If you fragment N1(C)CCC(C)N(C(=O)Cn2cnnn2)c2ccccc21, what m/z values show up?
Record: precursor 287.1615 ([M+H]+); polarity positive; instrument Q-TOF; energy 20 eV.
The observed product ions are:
strong (>30%): 133.0765 147.0920 173.1070 175.1233 187.1237 199.1231 215.1179 216.1494 217.1359 259.1552 287.1615
